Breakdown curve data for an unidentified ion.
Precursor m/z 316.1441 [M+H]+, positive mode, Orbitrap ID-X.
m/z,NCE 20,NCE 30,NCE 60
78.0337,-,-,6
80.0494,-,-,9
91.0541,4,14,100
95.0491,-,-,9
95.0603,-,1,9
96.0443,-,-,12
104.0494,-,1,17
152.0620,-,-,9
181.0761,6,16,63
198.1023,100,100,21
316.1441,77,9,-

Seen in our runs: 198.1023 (C12H12N3+) tops the low-energy scan, 91.0541 (C7H7+) tops the high-energy scan.
- Key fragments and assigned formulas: 198.1023 C12H12N3+; 181.0761 C12H9N2+; 104.0494 C7H6N+; 91.0541 C7H7+
- State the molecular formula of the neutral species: C20H17N3O
- Predicted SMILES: C(C(=O)NN=C(c1ccccc1)c1cccnc1)c1ccccc1
